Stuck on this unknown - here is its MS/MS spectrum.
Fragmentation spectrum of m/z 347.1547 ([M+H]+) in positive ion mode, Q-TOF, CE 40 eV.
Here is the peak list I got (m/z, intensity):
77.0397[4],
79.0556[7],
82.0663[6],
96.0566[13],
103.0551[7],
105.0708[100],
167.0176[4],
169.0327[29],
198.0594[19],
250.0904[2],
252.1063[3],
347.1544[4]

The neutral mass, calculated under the [M+H]+ assumption, is 347.1547 - 1.0073 = 346.1474 Da.
Mass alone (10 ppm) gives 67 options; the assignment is C17H22N4O2S, error +3.1 ppm, RDBE 9.
The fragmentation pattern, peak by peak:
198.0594 C9H12NO2S+, loss of C8H11N3
169.0327 C8H9O2S+, loss of C9H14N4
167.0176 C8H7O2S+, loss of C9H16N4
105.0708 C8H9+, loss of C9H14N4O2S
103.0551 C8H7+, loss of C9H16N4O2S
96.0566 C4H6N3+, loss of C13H17NO2S
82.0663 C5H8N+, loss of C12H15N3O2S
79.0556 C6H7+, loss of C11H16N4O2S
77.0397 C6H5+, loss of C11H18N4O2S; phenyl
Hence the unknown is CCc1ccccc1S(=O)(=O)N1CCC(Nc2cccnn2)CC1, corresponding to C17H22N4O2S.
